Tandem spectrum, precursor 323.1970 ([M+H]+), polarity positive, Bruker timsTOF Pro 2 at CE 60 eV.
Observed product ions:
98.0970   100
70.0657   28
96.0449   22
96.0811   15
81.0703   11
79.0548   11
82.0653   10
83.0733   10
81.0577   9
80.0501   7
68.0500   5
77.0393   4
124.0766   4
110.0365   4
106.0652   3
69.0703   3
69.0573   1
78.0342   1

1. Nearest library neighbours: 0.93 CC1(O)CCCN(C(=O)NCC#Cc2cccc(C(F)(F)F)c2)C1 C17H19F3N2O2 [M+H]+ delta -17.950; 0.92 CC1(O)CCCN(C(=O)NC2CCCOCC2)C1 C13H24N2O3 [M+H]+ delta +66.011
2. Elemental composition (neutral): C17H26N2O4
3. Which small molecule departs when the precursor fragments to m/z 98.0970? C11H15NO4
4. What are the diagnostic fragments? 77.0393 = phenyl
5. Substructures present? alcohol; methoxy; urea; benzene ring; piperidine
6. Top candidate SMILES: CC(CNC(=O)N1CCCC(C)(O)C1)Oc1ccc(OC)cc1
